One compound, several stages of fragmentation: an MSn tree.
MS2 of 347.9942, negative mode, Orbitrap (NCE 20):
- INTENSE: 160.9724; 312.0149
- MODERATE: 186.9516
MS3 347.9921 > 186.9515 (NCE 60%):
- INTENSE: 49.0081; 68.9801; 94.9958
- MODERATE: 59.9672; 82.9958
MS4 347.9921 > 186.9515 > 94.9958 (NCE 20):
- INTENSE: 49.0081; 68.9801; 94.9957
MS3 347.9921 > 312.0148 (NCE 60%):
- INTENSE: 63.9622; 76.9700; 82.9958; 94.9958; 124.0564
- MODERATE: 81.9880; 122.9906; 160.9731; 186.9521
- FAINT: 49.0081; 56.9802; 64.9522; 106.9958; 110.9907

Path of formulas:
C13H12ClFNO3S2- -(ClH)-> C13H11FNO3S2-
1. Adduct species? [M+Cl]-
2. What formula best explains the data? C13H12FNO3S2
3. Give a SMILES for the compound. O=S(=O)(CC(=O)Nc1cc(F)ccc1C)c1cccs1
